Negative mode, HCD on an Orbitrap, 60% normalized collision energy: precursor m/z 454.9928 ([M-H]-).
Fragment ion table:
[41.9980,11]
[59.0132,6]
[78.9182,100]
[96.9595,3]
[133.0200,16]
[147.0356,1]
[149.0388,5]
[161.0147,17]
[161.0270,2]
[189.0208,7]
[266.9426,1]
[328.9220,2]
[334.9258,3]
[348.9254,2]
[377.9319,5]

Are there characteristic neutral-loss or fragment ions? 78.9182 = bromide; 41.9980 = cyanate
Proposed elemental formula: C17H15BrClFN4O3
How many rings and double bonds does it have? 11
Which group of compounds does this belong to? Benzimidazoles
SMILES: Cn1cnc2c(F)c(Nc3ccc(Br)cc3Cl)c(C(=O)NOCCO)cc21
Library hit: Selumetinib
